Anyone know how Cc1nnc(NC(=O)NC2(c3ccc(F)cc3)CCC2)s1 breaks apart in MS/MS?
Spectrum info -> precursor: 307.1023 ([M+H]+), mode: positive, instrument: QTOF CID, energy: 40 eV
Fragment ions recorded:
m/z 75.003, intensità 13
m/z 99.002, intensità 9
m/z 101.040, intensità 3
m/z 109.045, intensità 12 [C7H6F+]
m/z 116.028, intensità 100
m/z 121.045, intensità 24 [C8H6F+]
m/z 142.008, intensità 5 [C4H4N3OS+]
m/z 149.077, intensità 18 [C10H10F+]
CCS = 170.8
